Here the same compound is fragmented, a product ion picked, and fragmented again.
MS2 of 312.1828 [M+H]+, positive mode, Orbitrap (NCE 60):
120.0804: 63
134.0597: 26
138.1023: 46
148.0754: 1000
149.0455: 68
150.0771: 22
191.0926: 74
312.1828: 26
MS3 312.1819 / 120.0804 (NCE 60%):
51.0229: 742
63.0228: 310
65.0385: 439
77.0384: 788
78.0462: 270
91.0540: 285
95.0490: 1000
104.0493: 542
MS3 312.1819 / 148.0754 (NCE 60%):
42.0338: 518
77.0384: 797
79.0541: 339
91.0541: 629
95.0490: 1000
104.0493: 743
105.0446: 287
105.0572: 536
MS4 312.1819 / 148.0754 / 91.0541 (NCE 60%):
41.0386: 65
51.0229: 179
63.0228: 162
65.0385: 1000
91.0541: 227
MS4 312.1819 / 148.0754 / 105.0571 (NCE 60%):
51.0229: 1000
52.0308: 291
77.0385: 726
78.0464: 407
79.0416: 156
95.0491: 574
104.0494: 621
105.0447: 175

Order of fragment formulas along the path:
C17H22N5O+, minus C9H12N4O gives C8H10N+
C17H22N5O+, minus C8H12N4 gives C9H10NO+, minus C2H3NO gives C7H7+
C17H22N5O+, minus C8H12N4 gives C9H10NO+, minus C2H3O gives C7H7N+
{"formula": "C17H21N5O", "smiles": "CN(C)c1ccc(C(=O)Nc2cnc(N3CCCC3)nc2)cc1", "name": "4-(DIMETHYLAMINO)-N-[2-(PYRROLIDIN-1-YL)PYRIMIDIN-5-YL]BENZAMIDE"}
